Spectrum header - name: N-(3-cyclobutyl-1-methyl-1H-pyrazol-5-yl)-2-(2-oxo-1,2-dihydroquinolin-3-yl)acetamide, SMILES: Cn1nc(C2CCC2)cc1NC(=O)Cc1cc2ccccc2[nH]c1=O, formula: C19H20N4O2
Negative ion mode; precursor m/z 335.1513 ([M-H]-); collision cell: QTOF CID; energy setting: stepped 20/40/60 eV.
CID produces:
- 122.072, 7
- 130.066, 8
- 150.104, 6
- 158.061, 100
- 184.041, 76
- 335.152, 91
CCS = 189.1
